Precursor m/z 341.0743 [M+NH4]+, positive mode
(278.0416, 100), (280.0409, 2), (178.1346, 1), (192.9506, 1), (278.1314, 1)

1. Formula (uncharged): C12H15ClFNO4S
2. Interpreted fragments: 278.0416 C11H14ClFNO2S+
3. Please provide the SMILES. CC(C)(C)C(NS(=O)(=O)c1ccc(F)cc1Cl)C(=O)O
4. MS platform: Bruker timsTOF Pro 2
5. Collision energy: 20 eV
6. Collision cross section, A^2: 173.7
